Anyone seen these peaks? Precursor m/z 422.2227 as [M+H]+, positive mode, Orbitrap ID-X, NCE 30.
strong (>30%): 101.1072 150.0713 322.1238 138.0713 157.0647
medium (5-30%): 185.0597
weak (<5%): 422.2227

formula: C25H28FN3O2
smiles: CN1CCN(C(CNC(=O)COc2ccc3ccccc3c2)c2ccc(F)cc2)CC1
